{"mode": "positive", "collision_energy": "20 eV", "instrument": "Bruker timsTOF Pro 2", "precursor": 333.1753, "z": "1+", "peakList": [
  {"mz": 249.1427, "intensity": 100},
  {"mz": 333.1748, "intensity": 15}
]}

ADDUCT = [M+H]+
FORMULA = C17H24N4OS
SMILES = Cc1nnc(C(C)N2CCCC(c3nc4c(s3)CCCC4)C2)o1
